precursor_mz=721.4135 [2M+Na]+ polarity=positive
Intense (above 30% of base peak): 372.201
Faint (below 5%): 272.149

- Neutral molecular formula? C17H27N5O3
- Instrument: Bruker timsTOF Pro 2
- Collision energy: 60 eV
- Collision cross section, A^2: 272.8
